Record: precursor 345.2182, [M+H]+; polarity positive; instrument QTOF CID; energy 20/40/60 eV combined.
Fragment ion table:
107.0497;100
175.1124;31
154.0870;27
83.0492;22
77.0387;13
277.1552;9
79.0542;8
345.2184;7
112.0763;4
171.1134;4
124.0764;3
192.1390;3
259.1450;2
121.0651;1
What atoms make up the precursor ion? C20H29N2O3+
Write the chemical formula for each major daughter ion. 277.1552 C15H21N2O3+; 175.1124 C12H15O+; 154.0870 C8H12NO2+; 112.0763 C6H10NO+; 107.0497 C7H7O+; 83.0492 C5H7O+; 79.0542 C6H7+; 77.0387 C6H5+
m/z 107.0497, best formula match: C7H7O+
Diagnostic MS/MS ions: 77.0387 = phenyl
Suggest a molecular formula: C20H28N2O3
What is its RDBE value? 8
Moieties: amide; benzene ring
Connectivity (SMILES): CC1CC1C(=O)NCCC(=O)NCc1ccccc1OC1CCCC1
